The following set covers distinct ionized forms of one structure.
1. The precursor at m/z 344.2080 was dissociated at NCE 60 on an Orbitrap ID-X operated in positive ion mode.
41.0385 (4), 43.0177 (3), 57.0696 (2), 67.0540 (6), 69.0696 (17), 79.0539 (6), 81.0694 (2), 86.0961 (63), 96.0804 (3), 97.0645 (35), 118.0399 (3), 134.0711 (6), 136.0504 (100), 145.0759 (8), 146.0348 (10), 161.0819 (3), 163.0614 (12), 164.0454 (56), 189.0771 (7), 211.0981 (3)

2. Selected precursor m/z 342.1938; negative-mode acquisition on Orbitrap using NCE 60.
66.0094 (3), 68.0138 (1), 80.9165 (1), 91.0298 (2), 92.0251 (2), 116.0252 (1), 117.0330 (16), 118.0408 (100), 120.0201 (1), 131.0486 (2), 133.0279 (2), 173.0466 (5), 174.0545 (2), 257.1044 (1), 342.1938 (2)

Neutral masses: 343.2007 from 344.2080 as [M+H]+; 343.2011 from 342.1938 as [M-H]-.
- Provide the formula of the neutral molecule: C18H25N5O2
- For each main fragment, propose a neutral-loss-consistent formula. from the [M-H]- precursor, 173.0466 C8H5N4O-, 118.0408 C6H4N3-, 117.0330 C6H3N3-
- In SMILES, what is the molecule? N1(C2(CNC(=O)c3ccc4[nH]cnc4n3)CCOCC2)CCCCC1
